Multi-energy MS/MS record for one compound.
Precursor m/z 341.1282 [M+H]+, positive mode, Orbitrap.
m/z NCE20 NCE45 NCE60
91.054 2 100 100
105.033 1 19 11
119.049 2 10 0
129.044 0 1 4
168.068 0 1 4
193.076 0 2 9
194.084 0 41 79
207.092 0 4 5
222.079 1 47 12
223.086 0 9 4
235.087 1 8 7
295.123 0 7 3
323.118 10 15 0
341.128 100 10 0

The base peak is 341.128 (C22H17N2O2+) when the collision energy is low and 91.054 (C7H7+) when it is high.
Identify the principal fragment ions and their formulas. 323.118 C22H15N2O+; 222.079 C14H10N2O+; 194.084 C13H10N2+; 105.033 C7H5O+; 91.054 C7H7+. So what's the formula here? C22H16N2O2. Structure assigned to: 1-phenyl-2-(3-quinoxalin-2-ylphenoxy)ethanone. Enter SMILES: O=C(COc1cccc(-c2cnc3ccccc3n2)c1)c1ccccc1.
